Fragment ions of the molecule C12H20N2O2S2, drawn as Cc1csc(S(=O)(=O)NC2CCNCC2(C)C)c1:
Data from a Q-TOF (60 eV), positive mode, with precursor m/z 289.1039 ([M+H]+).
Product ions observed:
S (above 30% of base peak)	68.0505, 70.0659, 83.0863, 112.1125
M (5-30%)	69.0581, 82.0654, 95.0862, 96.0811
CCS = 166.8
